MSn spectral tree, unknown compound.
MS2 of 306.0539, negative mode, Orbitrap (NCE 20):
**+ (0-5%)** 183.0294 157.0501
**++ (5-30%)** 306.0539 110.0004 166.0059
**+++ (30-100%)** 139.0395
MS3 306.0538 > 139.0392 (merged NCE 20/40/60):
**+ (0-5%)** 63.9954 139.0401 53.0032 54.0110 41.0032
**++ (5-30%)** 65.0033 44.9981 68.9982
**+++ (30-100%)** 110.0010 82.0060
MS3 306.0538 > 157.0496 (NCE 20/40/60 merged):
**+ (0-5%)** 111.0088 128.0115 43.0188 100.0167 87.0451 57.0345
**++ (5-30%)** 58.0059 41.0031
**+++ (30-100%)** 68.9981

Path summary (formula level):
C15H13ClNO4- -(C8H6ClNO)-> C7H7O3-
Adduct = [M-H]-
Formula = C15H14ClNO4
Smiles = CCOc1coc(C(=O)NCc2ccccc2Cl)cc1=O
